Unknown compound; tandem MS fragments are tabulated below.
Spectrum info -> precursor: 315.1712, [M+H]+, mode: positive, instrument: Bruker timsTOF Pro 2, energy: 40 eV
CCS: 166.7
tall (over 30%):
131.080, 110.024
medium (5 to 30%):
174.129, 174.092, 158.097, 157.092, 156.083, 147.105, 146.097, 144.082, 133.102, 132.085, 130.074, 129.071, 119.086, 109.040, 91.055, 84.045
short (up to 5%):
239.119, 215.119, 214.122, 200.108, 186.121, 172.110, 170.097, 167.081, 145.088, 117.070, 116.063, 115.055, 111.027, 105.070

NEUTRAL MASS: 314.1630
PRECURSOR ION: C18H23N2O3+
FRAGMENTS: 156.083 C11H10N+; 147.105 C10H13N+; 146.097 C10H12N+; 119.086 C9H11+; 110.024 C5H4NO2+
DIAGNOSTIC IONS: 91.055 = benzyl/tropylium
FORMULA: C18H22N2O3
RDBE: 9
GROUPS: amide; benzene ring; morpholine
SMILES: Cc1ccc(C)cc1C1CN(C(=O)c2cc(C)on2)C(C)CO1
